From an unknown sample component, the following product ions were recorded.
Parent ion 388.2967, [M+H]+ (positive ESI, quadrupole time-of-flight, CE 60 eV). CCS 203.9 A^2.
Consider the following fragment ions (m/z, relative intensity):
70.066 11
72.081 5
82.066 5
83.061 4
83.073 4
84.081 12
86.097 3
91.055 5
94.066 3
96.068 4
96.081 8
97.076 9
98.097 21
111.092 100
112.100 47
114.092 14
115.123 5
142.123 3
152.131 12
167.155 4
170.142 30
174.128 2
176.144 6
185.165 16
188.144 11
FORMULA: C23H37N3O2
SMILES: c1cccc(CC2CCN(C(=O)CN3CCN(CC(C)(C)O)C(C)C3)CC2)c1
